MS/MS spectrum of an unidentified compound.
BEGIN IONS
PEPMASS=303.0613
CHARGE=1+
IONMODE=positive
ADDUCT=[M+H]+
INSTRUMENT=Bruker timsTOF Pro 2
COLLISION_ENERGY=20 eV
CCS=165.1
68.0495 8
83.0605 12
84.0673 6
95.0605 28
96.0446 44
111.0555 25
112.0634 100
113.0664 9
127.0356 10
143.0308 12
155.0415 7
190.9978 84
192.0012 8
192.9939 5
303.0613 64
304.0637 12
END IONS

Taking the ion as [M+H]+, the neutral mass is 303.0613 - 1.0073 = 302.0540 Da.
Against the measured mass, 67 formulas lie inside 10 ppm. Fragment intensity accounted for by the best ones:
C12H12F2N2O3S +1.2 ppm, 94%
C15H14N2OS2 -2.4 ppm, 93%
C8H11FN8S2 +2.7 ppm, 93%
C7H7F5N6O2 -3.4 ppm, 93%
Formula C12H12F2N2O3S matches the most product ion signal (+1.2 ppm, 7 rings plus double bonds).
Which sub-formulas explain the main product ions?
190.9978 C7H5F2O2S+, loss of C5H8N2O
127.0356 C7H5F2+, loss of C5H8N2O3S
112.0634 C5H8N2O+, loss of C7H5F2O2S
111.0555 C5H7N2O+, loss of C7H6F2O2S
96.0446 C5H6NO+, loss of C7H7F2NO2S
95.0605 C5H7N2+, loss of C7H6F2O3S
84.0673 C4H8N2+, loss of C8H5F2O3S
83.0605 C4H7N2+, loss of C8H6F2O3S
68.0495 C4H6N+, loss of C8H7F2NO3S
Assign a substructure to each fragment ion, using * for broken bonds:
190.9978 *S(=O)(=O)c1ccc(C)c(F)c1F
127.0356 *c1ccc(C)c(F)c1F
112.0634 *NCCc1cnoc1
111.0555 *NCCc1cnoc1
It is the C12H12F2N2O3S compound drawn as Cc1ccc(S(=O)(=O)NCCc2cnoc2)c(F)c1F.
